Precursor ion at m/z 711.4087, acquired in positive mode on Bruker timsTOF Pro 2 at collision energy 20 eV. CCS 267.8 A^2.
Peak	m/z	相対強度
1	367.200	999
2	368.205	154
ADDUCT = [2M+Na]+
FORMULA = C20H28N2O3
